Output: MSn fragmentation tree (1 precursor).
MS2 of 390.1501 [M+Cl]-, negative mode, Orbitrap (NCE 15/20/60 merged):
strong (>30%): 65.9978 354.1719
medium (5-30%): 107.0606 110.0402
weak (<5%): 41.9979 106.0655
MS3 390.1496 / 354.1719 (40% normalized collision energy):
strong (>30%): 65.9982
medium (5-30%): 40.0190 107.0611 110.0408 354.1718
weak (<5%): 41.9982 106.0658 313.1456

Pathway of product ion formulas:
C19H22ClFN5O-, minus ClH gives C19H21FN5O-
formula: C19H22FN5O
smiles: N#CC1C(=O)NC(N2CCN(c3ccccc3F)CC2)=NC12CCCC2
